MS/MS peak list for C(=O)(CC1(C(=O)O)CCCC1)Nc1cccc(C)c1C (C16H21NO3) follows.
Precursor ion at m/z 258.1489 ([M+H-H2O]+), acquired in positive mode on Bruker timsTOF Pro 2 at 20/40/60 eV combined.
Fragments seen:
77.0388 (326), 79.0544 (287), 83.0856 (445), 103.0547 (206), 105.0703 (929), 107.0734 (119), 120.0812 (250), 122.0966 (104), 148.0762 (678), 188.1443 (100), 230.1545 (999), 258.1493 (285)
